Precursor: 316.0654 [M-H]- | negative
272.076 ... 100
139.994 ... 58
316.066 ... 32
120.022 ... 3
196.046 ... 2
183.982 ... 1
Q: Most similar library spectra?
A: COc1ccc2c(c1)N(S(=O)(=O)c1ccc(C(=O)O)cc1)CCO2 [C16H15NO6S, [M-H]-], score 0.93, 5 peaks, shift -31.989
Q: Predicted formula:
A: C16H15NO4S
Q: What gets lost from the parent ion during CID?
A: CO2 (carbon dioxide) to 272.076
Q: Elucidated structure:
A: CC1CN(S(=O)(=O)c2ccc(C(=O)O)cc2)c2ccccc21
Q: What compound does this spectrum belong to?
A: 4-[(3-methyl-2,3-dihydro-1H-indol-1-yl)sulfonyl]benzoic acid
Q: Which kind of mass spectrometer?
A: Bruker timsTOF Pro 2
Q: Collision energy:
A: 20 eV
Q: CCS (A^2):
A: 176.1
